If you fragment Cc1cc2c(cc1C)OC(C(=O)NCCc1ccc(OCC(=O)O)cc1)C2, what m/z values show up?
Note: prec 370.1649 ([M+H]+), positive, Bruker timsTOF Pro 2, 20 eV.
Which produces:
Large, >30%:
179.071 [C10H11O3+],370.165 [C21H24NO5+]
Medium, 5-30%:
133.066 [C9H9O+],147.081 [C10H11O+],196.098 [C10H14NO3+],324.161 [C20H22NO3+]
Small, <5%:
279.139 [C19H19O2+]
